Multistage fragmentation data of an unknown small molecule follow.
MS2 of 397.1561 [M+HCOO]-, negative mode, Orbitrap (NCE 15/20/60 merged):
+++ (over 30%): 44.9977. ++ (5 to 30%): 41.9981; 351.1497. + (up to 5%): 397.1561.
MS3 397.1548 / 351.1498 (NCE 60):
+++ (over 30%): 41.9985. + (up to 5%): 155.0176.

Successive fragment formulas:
C17H25N4O5S-, minus CH2O2 gives C16H23N4O3S-
FORMULA	C16H24N4O3S
SMILES	Cc1ccc(S(=O)(=O)N2CCC(N3CCNCC3)C2)cc1C(N)=O
